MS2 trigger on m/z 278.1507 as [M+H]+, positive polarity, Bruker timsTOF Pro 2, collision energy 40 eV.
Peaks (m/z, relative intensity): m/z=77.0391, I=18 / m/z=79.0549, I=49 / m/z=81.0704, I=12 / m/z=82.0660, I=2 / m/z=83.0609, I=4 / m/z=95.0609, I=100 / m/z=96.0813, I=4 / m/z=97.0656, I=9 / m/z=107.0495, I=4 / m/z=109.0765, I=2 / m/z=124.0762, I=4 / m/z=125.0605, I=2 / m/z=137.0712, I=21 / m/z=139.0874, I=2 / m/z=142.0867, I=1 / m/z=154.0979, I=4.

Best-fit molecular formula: C14H19N3O3
Substructures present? carboxylic acid, amide, pyrazole
SMILES: c1nn(C)cc1CCC(=O)NC1CC(C(=O)O)C2CC12
